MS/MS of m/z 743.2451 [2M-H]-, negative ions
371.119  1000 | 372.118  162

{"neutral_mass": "372.1256", "formula": "C18H20N4O3S", "instrument": "Bruker timsTOF Pro 2", "collision_energy": "20 eV", "ccs": "265.1"}
